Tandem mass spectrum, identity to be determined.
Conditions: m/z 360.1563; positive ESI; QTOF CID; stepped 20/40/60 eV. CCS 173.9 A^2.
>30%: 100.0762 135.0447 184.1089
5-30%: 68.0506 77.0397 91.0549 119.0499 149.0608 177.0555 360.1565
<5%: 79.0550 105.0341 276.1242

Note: [M+H]+ assumed; M = 360.1563 - 1.0073 = 359.1490 Da.
How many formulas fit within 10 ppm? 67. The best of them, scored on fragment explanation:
C11H21N9O3S +0.6 ppm, 100%
C15H22FN3O6 -0.7 ppm, 100%
C18H21N3O5 +2.5 ppm, 100%
Parsimony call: C18H21N3O5 (+2.5 ppm, RDBE 10) beats C11H21N9O3S, which covers the fragments equally but needs more heteroatom kinds.
Major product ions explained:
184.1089 C8H14N3O2+, loss of C10H8O3
149.0608 C9H9O2+, loss of C9H13N3O3
135.0447 C8H7O2+, loss of C10H15N3O3
100.0762 C5H10NO+, loss of C13H12N2O4
91.0549 C7H7+, loss of C11H15N3O5; benzyl/tropylium
77.0397 C6H5+, loss of C12H17N3O5; phenyl
68.0506 C4H6N+, loss of C14H16N2O5
This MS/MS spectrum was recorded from COC1CC(c2nc(C)no2)N(C(=O)CCc2cccc3c2OCO3)C1, which has the formula C18H21N3O5.
